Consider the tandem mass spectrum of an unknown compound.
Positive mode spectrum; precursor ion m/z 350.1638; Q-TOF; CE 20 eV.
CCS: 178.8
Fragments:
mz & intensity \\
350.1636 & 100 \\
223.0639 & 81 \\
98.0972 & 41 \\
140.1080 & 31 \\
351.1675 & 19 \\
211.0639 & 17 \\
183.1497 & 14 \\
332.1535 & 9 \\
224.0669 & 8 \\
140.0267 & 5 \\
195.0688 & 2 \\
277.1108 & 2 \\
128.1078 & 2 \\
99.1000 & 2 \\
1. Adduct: [M+H]+
2. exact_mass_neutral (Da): 349.1557
3. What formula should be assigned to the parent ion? C18H25ClN3O2+
4. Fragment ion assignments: 332.1535 C18H23ClN3O+; 223.0639 C11H12ClN2O+; 211.0639 C10H12ClN2O+; 183.1497 C10H19N2O+; 140.1080 C8H14NO+; 140.0267 C7H7ClN+; 98.0972 C6H12N+
5. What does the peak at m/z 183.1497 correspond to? C10H19N2O+
6. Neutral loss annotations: H2O (water) to 332.1535
7. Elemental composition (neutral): C18H24ClN3O2
8. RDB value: 8
9. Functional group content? amide; lactam; secondary amine; benzene ring; piperidine; aryl chloride
10. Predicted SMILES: CC(=O)N1CCC(NC2CCN(c3ccccc3Cl)C2=O)C(C)C1
11. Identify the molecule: 3-[(1-acetyl-3-methylpiperidin-4-yl)amino]-1-(2-chlorophenyl)pyrrolidin-2-one
